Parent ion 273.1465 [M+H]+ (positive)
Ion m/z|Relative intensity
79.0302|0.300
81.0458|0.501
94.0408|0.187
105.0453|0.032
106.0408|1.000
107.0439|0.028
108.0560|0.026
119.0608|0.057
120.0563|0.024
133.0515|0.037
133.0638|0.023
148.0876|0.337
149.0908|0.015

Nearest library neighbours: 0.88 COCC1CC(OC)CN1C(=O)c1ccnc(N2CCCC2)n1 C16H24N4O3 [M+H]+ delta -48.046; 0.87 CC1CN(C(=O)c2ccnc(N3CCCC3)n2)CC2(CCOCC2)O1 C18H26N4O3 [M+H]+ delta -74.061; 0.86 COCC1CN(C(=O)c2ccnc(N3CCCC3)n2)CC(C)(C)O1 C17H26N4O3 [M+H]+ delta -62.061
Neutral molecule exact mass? 272.1386
Formula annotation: C13H16N6O
Which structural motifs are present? amide; pyrrolidine; imidazole; pyrimidine
Give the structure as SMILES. C1CCCN1c1nccc(C(=O)NCc2ncc[nH]2)n1
Which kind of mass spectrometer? Bruker timsTOF Pro 2
Energy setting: 60 eV
CCS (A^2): 170.4
